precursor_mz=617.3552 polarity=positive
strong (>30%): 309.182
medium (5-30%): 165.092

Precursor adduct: [2M+H]+
What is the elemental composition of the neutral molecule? C16H24N2O4
Q: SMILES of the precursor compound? CCOc1cc(CNC(=O)C2NCCOC2C)ccc1OC
Instrument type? Bruker timsTOF Pro 2
CE: 20 eV
CCS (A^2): 230.6
